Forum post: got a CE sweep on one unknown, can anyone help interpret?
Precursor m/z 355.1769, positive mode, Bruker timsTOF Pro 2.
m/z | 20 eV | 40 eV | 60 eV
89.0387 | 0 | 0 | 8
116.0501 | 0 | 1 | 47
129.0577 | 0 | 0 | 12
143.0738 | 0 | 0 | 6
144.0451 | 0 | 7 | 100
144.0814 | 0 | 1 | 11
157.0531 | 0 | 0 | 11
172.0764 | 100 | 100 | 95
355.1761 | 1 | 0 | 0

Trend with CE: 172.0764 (C11H10NO+) dominant early, 144.0451 (C9H6NO+) dominant late.
1. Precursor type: [M+H]+
2. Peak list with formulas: 172.0764 C11H10NO+, 144.0814 C10H10N+, 144.0451 C9H6NO+, 129.0577 C9H7N+, 116.0501 C8H6N+
3. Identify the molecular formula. C19H22N4O3
4. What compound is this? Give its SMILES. CCn1cc(C(=O)N2CC(C)OC(c3nnc(C)o3)C2)c2ccccc21
5. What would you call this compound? 1-ethyl-3-[(2R,6R)-2-methyl-6-(5-methyl-1,3,4-oxadiazol-2-yl)morpholine-4-carbonyl]-1H-indole
